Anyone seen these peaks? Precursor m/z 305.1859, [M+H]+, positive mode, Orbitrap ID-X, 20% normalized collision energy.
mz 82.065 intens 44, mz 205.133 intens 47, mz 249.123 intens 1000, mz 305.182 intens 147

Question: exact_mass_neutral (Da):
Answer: 304.1787
Question: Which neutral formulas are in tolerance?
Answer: C17H24N2O3 (-0.2 ppm), C15H26F2N2S (+0.5 ppm), C10H24N8OS (-2.5 ppm), C12H25ClN6O (+2.6 ppm), C10H21FN8O2 (+4.8 ppm); 8 CHNOPSFCl formulas within 5 ppm
Question: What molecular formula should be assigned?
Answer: C17H24N2O3
Question: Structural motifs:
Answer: methoxy; aniline nitrogen; carbamate; benzene ring; piperazine; pyrrolidine
Question: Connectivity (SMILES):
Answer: COc1ccccc1N1CC2CC1CN2C(=O)OC(C)(C)C
